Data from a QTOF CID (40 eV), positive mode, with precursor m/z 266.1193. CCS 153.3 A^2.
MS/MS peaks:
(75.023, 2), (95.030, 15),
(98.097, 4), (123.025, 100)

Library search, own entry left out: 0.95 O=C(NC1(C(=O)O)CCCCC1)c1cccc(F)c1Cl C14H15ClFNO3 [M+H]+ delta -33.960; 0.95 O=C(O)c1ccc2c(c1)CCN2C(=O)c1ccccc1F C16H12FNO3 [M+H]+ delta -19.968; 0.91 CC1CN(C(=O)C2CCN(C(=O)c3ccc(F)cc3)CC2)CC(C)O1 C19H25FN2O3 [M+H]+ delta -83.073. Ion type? [M+H]+. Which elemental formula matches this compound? C14H16FNO3. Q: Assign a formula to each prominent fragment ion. 123.025 C7H4FO+, 98.097 C6H12N+, 95.030 C6H4F+. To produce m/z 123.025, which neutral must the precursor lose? C7H13NO2. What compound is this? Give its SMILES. O=C(NC1(C(=O)O)CCCCC1)c1ccccc1F.
